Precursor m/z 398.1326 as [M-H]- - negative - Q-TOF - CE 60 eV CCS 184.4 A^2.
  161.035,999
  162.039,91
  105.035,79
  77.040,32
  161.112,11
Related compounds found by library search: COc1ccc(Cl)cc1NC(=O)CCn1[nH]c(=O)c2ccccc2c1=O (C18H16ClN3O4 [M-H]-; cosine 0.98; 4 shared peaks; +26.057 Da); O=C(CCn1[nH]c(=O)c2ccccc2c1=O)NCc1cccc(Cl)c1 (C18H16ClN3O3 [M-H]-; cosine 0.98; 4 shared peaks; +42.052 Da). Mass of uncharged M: 399.1394. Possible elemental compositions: C21H19F2N3O3 (+1.1 ppm), C13H26N3O9P (-2.0 ppm), C13H21N9O4S (-9.6 ppm); 132 CHNOPSFCl formulas within 10 ppm. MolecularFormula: C21H19F2N3O3. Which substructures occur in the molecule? amide; benzene ring; aryl fluoride. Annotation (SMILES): c1(=O)c2ccccc2c(=O)[nH]n1CCC(=O)N(Cc1c(F)cccc1F)C1CC1. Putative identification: N-cyclopropyl-N-[(2,6-difluorophenyl)methyl]-3-(1,4-dioxo-1,2,3,4-tetrahydrophthalazin-2-yl)propanamide.
